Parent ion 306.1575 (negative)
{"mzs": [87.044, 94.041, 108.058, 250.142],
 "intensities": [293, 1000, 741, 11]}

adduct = [M-H]-
candidate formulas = C14H21N5O3 (+1.1 ppm), C14H24ClF2N3 (+6.8 ppm), C14H26FNO3S (+9.9 ppm); 15 CHNOPSFCl formulas within 10 ppm
formula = C14H21N5O3
smiles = CCC(CNC(=O)N1CCN(c2ncccn2)CC1)C(=O)O
instrument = Bruker timsTOF Pro 2
collision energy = 60 eV
ccs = 181.3
